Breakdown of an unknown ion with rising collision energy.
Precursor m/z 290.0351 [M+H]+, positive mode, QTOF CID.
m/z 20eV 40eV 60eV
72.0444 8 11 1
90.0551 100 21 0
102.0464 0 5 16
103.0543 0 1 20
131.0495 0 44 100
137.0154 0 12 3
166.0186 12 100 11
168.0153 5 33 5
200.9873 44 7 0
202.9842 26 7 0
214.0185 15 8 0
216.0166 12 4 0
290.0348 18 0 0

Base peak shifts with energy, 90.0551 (C3H8NO2+) first, then 131.0495 (C9H7O+) at the top of the ramp.
{"formula": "C12H13Cl2NO3", "smiles": "CN(C(=O)CO)C1c2cc(Cl)cc(Cl)c2CC1O"}
